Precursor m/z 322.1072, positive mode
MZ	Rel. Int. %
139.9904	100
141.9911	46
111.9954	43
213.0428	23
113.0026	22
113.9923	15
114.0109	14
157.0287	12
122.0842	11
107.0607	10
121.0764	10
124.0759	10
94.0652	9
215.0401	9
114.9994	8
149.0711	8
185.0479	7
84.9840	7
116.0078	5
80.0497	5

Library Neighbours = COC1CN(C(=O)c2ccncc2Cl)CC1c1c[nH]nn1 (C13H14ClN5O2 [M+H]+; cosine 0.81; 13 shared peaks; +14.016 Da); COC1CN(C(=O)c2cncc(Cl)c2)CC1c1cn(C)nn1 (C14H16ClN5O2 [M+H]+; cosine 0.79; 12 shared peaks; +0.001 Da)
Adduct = [M+H]+
Neutral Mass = 321.0993
Formula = C14H16ClN5O2
Fragments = 213.0428 C9H10ClN2O2+, 139.9904 C6H3ClNO+, 111.9954 C5H3ClN+
Smiles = COC1CN(C(=O)c2ccncc2Cl)CC1c1cn(C)nn1
Instrument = Bruker timsTOF Pro 2
Collision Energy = 40 eV
Ccs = 168.7
